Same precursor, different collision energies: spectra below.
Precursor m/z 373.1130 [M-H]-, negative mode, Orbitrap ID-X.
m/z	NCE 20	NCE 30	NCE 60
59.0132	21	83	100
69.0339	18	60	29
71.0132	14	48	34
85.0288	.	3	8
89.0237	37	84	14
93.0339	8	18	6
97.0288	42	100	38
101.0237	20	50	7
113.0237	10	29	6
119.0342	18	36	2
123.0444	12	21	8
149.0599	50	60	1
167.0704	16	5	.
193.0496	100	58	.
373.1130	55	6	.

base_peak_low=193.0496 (C10H9O4-); base_peak_high=59.0132 (C2H3O2-)
formula	C16H22O10
np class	Terpenoids / Monoterpenoids / Secoiridoid monoterpenoids
name	Secologanic acid
smiles	C=CC1C(OC2OC(CO)C(O)C(O)C2O)OC=C2C(=O)OC(O)CC21
reported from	Sinoadina racemosa
